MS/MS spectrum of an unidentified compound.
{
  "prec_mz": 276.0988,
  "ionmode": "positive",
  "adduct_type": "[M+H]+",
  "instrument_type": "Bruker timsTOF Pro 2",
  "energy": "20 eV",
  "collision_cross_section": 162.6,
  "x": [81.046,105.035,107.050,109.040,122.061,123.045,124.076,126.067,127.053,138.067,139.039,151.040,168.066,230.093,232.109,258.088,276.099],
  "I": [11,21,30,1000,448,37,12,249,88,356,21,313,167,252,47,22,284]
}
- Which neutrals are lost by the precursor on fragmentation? CO2 (carbon dioxide) to 232.109; CH2O2 (formic acid (or H2O + CO)) to 230.093
- Formula: C13H13N3O4
- What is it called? 5-(2-methyl-1H-imidazole-4-carbonyl)-4H,5H,6H,7H-furo[3,2-c]pyridine-4-carboxylic acid
- Annotated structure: Cc1ncc(C(=O)N2CCc3occc3C2C(=O)O)[nH]1
